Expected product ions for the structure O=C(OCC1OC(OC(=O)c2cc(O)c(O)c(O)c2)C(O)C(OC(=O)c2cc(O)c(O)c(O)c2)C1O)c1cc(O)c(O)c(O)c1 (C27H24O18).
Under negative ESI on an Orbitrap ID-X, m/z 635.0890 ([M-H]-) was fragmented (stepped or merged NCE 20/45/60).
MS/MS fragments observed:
{"mass_to_charge": [169.014, 125.024, 211.025, 313.056, 271.046, 221.045, 124.016, 168.006, 123.009, 151.003, 107.014, 193.014, 295.045, 635.088, 241.034], "intensity": [100, 66, 18, 15, 13, 12, 10, 8, 6, 6, 4, 4, 3, 3, 3]}
